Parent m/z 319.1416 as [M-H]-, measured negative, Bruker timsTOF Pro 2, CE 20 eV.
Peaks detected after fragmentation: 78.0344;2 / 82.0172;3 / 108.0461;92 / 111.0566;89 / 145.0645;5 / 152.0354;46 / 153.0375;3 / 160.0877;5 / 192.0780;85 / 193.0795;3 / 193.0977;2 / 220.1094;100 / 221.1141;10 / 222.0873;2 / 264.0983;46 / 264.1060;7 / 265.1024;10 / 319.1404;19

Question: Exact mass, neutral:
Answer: 320.1485
Question: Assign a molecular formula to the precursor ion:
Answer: C15H19N4O4-
Question: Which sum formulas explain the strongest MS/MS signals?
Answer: 192.0780 C9H10N3O2-; 160.0877 C9H10N3-; 152.0354 C7H6NO3-; 111.0566 C5H7N2O-; 108.0461 C6H6NO-
Question: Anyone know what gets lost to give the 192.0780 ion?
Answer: C6H9NO2
Question: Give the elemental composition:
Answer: C15H20N4O4
Question: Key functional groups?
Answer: amide, pyrazole
Question: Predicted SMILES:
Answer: CCc1nocc1C(=O)NC1COCC1Oc1cnn(CC)c1
